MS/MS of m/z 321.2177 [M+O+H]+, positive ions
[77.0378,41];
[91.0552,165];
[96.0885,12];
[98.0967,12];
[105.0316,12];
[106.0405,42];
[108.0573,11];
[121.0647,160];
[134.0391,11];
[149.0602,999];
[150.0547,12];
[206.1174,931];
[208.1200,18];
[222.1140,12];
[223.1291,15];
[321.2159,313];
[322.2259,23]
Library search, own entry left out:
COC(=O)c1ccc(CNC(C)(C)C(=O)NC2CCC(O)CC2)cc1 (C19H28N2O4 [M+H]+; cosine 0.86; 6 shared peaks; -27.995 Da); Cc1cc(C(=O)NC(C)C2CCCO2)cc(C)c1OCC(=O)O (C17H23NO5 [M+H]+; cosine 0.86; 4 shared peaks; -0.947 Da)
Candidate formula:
C18H28N2O2
Annotated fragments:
206.1174 C12H16NO2+; 149.0602 C9H9O2+; 121.0647 C8H9O+; 106.0405 C7H6O+; 91.0552 C7H7+
Identify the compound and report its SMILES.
COc1cc(C(=O)NCCCN2CCCCC2C)ccc1C
MS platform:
Bruker timsTOF Pro 2
Which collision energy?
20/40/60 eV combined
Collision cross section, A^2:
181.0
